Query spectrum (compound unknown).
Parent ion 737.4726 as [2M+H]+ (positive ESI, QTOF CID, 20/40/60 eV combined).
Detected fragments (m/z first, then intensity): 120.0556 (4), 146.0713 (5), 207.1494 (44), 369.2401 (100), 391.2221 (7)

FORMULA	C20H28N6O
NAME	1-(3-methylbutyl)-5-(propan-2-yl)-N-(1-{[1,2,4]triazolo[4,3-a]pyridin-3-yl}ethyl)-1H-pyrazole-4-carboxamide
SMILES	CC(C)CCn1ncc(C(=O)NC(C)c2nnc3ccccn23)c1C(C)C
